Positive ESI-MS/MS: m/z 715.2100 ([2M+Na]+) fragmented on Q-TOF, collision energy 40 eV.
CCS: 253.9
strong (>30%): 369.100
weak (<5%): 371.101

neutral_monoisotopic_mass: 346.1100
Which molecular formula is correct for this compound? C16H18N4O3S
What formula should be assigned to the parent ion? C32H36N8NaO6S2+
